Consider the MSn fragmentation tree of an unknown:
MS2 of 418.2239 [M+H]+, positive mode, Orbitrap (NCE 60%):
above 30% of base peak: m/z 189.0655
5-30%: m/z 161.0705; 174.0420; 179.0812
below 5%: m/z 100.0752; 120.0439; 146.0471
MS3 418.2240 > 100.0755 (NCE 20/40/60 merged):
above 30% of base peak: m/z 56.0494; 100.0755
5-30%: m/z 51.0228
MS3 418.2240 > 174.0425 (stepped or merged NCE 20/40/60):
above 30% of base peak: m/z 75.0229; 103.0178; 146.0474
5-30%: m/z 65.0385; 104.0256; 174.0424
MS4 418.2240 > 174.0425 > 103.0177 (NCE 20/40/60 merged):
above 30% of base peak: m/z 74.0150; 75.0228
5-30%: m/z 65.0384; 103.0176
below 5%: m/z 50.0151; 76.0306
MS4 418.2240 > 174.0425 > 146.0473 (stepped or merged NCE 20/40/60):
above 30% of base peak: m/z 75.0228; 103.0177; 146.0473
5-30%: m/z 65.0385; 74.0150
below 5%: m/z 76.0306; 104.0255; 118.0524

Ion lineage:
C24H28N5O2+ -(C15H22N3)-> C9H6N2O2+ -(CO)-> C8H6N2O+
Q: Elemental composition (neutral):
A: C24H27N5O2
Q: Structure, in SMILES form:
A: COc1c2ccc(C(=O)N3CC(n4c(C(C)(C)C)nc5ccccc54)C3)cc2nn1C
